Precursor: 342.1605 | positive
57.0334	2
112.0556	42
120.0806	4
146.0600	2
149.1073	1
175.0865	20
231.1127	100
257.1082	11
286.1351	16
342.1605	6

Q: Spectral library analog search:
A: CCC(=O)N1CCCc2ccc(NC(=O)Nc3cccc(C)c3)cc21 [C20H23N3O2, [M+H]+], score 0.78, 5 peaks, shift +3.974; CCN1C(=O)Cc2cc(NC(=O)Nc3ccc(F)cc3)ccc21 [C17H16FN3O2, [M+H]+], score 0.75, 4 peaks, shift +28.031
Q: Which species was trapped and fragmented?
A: [M+H]+
Q: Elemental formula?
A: C19H20FN3O2
Q: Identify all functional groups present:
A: amide; urea; benzene ring; aryl fluoride
Q: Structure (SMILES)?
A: c1cccc(NC(=O)Nc2ccc3c(c2)CN(C(=O)CC)CC3)c1F
Q: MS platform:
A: Orbitrap ID-X
Q: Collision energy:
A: NCE 30
